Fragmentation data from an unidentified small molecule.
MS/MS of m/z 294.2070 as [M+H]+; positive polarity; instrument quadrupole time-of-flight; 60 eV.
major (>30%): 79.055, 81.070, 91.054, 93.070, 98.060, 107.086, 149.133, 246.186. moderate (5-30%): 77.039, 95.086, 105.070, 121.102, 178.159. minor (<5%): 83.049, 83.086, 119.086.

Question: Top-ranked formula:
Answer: C17H27NO3
Question: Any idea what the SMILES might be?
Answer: O=C(NCC1C2CC3CC(C2)CC1C3)C1(O)CCOCC1
Question: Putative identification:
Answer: N-[(adamantan-2-yl)methyl]-4-hydroxyoxane-4-carboxamide
